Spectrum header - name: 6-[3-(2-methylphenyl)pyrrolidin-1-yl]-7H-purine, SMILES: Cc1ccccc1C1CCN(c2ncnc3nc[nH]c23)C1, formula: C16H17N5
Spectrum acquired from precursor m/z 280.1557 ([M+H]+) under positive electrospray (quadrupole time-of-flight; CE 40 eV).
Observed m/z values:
strong (>30%): 148.0625 [C6H6N5+]
medium (5-30%): 105.0706 [C8H9+] 117.0705 [C9H9+] 119.0359 [C5H3N4+] 121.0518 [C5H5N4+] 130.0787 [C10H10+] 145.1024 [C11H13+] 280.1564 [C16H18N5+]
weak (<5%): 136.0629 [C5H6N5+] 160.0624 [C7H6N5+] 252.1247 [C14H14N5+]
